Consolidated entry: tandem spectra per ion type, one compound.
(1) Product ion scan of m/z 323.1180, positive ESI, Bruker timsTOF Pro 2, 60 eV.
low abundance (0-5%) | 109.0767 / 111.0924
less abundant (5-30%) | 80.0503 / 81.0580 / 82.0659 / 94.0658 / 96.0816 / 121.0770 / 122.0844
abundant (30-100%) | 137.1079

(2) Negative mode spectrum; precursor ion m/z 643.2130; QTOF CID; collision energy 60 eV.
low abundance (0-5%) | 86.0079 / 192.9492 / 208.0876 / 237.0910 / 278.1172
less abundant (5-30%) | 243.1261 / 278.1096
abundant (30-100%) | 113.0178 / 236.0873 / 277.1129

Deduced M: 322.1107 from 323.1180 as [M+H]+, 322.1101 from 643.2130 as [2M-H]-.
Which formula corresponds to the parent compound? C14H18N4O3S. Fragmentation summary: from the [2M-H]- precursor, 277.1129 C13H17N4OS-; 113.0178 C4H5N2S-. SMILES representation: Cc1nn(C)c(C)c1C(C)C(=O)NCc1nc(C(=O)O)cs1. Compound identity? 2-{[2-(1,3,5-trimethyl-1H-pyrazol-4-yl)propanamido]methyl}-1,3-thiazole-4-carboxylic acid.
